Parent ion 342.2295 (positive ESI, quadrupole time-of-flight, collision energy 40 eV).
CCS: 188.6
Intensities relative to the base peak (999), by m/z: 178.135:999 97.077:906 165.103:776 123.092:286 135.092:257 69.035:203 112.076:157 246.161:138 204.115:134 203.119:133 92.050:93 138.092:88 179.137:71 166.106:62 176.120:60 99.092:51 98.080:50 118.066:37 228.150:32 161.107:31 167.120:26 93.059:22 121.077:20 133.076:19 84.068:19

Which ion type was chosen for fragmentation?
[M+H]+
Neutral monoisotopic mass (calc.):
341.2216
Which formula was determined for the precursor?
C19H28N5O+
Annotate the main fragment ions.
178.135 C10H16N3+, 165.103 C9H13N2O+, 97.077 C5H9N2+
State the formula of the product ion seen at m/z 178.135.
C10H16N3+
Neutral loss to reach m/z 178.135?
C9H12N2O
Molecular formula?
C19H27N5O
Total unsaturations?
9
Groups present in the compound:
amide, tertiary amine, pyridine, piperazine, pyrazole
Assigned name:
3-(3,5-dimethyl-1H-pyrazol-1-yl)-1-{4-[(pyridin-2-yl)methyl]piperazin-1-yl}butan-1-one
Predicted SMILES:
Cc1cc(C)n(C(C)CC(=O)N2CCN(Cc3ccccn3)CC2)n1
